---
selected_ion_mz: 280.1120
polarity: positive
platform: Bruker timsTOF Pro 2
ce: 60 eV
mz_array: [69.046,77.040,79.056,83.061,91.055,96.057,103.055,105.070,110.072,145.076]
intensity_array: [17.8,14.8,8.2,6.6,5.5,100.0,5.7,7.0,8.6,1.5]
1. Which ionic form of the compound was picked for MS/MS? [M+H]+
2. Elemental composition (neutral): C13H17N3O2S
3. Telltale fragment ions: 77.040 = phenyl
4. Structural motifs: sulfonamide, benzene ring, pyrazole
5. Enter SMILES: c1(NS(=O)(=O)c2ccc(C)cc2C)cnn(CC)c1
